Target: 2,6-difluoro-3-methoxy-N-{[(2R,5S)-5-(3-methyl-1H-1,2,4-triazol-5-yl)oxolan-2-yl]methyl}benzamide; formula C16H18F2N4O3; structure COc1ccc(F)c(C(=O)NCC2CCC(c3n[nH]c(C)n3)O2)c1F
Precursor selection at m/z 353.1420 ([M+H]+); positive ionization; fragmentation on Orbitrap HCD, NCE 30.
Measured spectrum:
big peaks (above 30% of base peak)	148.0869 [C8H10N3+], 166.0975 [C8H12N3O+], 171.0254 [C8H5F2O2+]
mid-size peaks (5-30%)	353.1425 [C16H19F2N4O3+], 335.1321 [C16H17F2N4O2+], 173.0380, 136.0869 [C7H10N3+], 112.0504 [C4H6N3O+]
small peaks (below 5%)	122.0711 [C6H8N3+], 188.0517 [C8H8F2NO2+], 110.0710 [C5H8N3+], 138.1024 [C7H12N3+]
